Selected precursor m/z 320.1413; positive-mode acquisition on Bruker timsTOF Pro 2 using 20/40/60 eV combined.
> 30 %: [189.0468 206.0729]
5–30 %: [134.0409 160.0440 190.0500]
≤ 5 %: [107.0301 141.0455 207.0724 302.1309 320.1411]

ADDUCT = [M+H]+
FORMULA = C16H18FN3O3
SMILES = O=C(NC1(CO)CCOCC1)c1ccn(-c2cccc(F)c2)n1
NAME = 1-(3-fluorophenyl)-N-[4-(hydroxymethyl)oxan-4-yl]-1H-pyrazole-3-carboxamide
